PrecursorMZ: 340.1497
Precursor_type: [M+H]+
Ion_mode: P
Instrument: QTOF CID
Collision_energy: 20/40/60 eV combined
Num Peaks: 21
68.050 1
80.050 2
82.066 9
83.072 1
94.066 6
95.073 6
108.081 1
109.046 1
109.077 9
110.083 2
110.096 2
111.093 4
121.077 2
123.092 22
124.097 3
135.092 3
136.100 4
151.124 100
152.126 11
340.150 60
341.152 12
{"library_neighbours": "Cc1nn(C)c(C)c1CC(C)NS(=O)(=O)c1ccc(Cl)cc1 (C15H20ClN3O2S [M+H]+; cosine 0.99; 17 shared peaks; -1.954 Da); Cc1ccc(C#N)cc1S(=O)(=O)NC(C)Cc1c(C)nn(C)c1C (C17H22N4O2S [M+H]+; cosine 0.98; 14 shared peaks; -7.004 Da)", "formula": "C16H22FN3O2S", "rdbe": "7", "smiles": "Cc1ccc(F)cc1S(=O)(=O)NC(C)Cc1c(C)nn(C)c1C"}
